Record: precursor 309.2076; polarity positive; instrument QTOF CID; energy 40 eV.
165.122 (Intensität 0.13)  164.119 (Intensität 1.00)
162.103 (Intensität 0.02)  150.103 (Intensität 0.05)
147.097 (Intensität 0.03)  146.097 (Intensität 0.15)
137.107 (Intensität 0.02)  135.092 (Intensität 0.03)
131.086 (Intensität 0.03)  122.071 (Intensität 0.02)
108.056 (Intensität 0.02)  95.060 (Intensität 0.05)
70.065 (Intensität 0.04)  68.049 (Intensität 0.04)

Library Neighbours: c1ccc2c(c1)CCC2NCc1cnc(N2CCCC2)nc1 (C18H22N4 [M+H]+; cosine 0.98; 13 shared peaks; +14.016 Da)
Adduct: [M+H]+
Neutral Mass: 308.2001
Formula: C19H24N4
Fragments: 164.119 C9H14N3+; 150.103 C8H12N3+; 146.097 C10H12N+; 95.060 C5H7N2+; 70.065 C4H8N+
Groups: secondary amine; benzene ring; pyrrolidine; pyrimidine
Smiles: Cc1ccc2c(c1)CCC2NCc1cnc(N2CCCC2)nc1
